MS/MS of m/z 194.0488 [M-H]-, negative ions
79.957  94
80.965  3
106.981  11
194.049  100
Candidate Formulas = C9H10ClN3 (-1.3 ppm), C6H13NO4S (-2.3 ppm), C7H14FNS2 (+4.6 ppm); 4 CHNOPSFCl formulas within 5 ppm
Formula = C6H13NO4S
Precursor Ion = C6H12NO4S-
Fragments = 106.981 C2H3O3S-, 79.957 O3S-
Neutral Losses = C4H9NO (morpholine) to 106.981
Rdbe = 1
Class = Oxazinanes / Morpholines
Smiles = O=S(=O)(O)CCN1CCOCC1
Name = MES
Instrument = Orbitrap ID-X, MSn scans merged into one pseudo-MS2
Collision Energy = NCE 20/40/45/60 merged
